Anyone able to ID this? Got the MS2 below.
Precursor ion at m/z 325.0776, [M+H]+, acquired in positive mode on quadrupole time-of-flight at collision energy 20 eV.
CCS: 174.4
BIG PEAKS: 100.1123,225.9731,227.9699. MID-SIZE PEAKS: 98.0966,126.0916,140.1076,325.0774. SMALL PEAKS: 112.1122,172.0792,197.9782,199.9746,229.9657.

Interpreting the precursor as [M+H]+ gives M = 325.0776 - 1.0073, i.e. 324.0703 Da.
formula_candidates=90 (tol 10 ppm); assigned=C15H17ClN2O2S; error=+1.2 ppm; rdbe=8
Annotated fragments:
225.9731 C9H5ClNO2S+, loss of C6H13N
197.9782 C8H5ClNOS+, loss of C7H13NO
172.0792 C8H14NOS+, loss of C7H4ClNO
140.1076 C8H14NO+, loss of C7H4ClNOS
126.0916 C7H12NO+, loss of C8H6ClNOS
100.1123 C6H14N+, loss of C9H4ClNO2S
98.0966 C6H12N+, loss of C9H6ClNO2S
Fragment-to-structure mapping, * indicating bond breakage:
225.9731 *C(=O)CSc1nc2cc(Cl)ccc2o1
197.9782 *CSc1nc2cc(Cl)ccc2o1
172.0792 *SCC(=O)N1CCCC(C)C1
140.1076 *CC(=O)N1CCCC(C)C1
Pretty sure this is CC1CCCN(C(=O)CSc2nc3cc(Cl)ccc3o2)C1 - formula checks out as C15H17ClN2O2S.
